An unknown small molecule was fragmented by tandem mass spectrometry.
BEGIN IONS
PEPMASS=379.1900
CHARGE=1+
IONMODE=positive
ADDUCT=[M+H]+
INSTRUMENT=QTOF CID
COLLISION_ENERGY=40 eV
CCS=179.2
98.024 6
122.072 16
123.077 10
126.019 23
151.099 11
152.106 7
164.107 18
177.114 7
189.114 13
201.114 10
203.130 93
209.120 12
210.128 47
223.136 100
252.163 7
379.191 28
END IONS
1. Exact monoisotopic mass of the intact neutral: 378.1816
2. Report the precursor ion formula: C17H24FN6O3+
3. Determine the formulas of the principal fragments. 252.163 C12H19FN5+; 223.136 C11H16FN4+; 209.120 C10H14FN4+; 126.019 C5H4NO3+
4. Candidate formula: C17H23FN6O3
5. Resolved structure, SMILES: COc1cc(C(=O)N(C)CC2CC(F)CN2c2ccnc(N(C)C)n2)on1
